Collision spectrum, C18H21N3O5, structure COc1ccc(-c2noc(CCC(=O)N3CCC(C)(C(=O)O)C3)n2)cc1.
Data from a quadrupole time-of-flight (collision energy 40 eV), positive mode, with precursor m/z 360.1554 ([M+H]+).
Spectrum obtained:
Mass	Rel. Int.	assignment
84.081	137	C5H10N+
112.039	28	C5H6NO2+
112.076	36	C6H10NO+
128.071	187	C6H10NO2+
130.087	69	C6H12NO2+
138.092	32	C8H12NO+
156.066	38	C7H10NO3+
156.102	24	C8H14NO2+
166.087	94	C9H12NO2+
184.097	386	C9H14NO3+
212.092	1000
CCS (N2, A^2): 187.9
